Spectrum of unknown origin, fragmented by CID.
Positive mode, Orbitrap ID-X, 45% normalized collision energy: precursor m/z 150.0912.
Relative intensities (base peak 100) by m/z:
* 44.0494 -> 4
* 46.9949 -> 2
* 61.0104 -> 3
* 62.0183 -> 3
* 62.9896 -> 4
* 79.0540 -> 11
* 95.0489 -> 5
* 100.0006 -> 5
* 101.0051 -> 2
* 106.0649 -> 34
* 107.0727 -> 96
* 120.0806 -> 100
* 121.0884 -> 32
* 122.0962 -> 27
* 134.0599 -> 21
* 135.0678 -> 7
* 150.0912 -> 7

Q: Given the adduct [M+H]+, what is the neutral mass? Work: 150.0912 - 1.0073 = 149.0839 Da.
Note: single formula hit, C9H11NO, err -0.9 ppm, RDBE 5 (window 5 ppm).
Major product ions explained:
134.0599 C8H8NO+, loss of CH4
122.0962 C8H12N+, loss of carbon monoxide (CO)
121.0884 C8H11N+, loss of CHO
120.0806 C8H10N+, loss of formaldehyde (CH2O)
107.0727 C7H9N+, loss of C2H3O
106.0649 C7H8N+, loss of C2H4O
79.0540 C6H7+, loss of C3H5NO
Answer: 4-(DIMETHYLAMINO)BENZALDEHYDE; C9H11NO; CN(C)c1ccc(C=O)cc1
